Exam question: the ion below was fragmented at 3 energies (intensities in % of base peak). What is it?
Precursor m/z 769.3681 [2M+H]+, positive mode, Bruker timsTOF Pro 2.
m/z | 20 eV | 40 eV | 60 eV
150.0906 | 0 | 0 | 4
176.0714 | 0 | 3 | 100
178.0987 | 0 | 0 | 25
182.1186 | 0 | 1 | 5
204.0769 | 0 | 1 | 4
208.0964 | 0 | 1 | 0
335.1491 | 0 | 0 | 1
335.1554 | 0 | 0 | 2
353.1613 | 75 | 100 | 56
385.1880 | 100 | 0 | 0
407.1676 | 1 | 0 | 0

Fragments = 353.1613 C19H21N4O3+; 178.0987 C9H12N3O+; 176.0714 C10H10NO2+
Formula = C20H24N4O4
Smiles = CCCc1c(C(=O)Nc2cccc(N3CCNC3=O)c2)[nH]c(C)c1C(=O)OC
Name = methyl 2-methyl-5-{[3-(2-oxoimidazolidin-1-yl)phenyl]carbamoyl}-4-propyl-1H-pyrrole-3-carboxylate
